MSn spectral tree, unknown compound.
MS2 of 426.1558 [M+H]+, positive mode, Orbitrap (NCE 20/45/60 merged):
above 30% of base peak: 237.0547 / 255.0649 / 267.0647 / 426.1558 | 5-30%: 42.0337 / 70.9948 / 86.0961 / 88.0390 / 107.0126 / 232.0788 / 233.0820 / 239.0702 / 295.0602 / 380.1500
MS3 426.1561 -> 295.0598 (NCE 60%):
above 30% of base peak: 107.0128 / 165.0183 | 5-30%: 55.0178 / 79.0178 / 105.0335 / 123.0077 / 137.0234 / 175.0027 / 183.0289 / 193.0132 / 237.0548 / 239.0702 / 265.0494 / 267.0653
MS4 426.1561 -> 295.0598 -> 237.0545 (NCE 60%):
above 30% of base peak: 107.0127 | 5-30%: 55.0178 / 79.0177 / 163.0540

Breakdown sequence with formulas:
C23H24NO7+ -(C6H13NO2)-> C17H11O5+ -(C2H2O2)-> C15H9O3+
- Formula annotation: C23H23NO7
- SMILES: c1(-c2ccccc2)cc(=O)c2c(O)cc(OCC(=O)NC(CC(C)C)C(=O)O)cc2o1
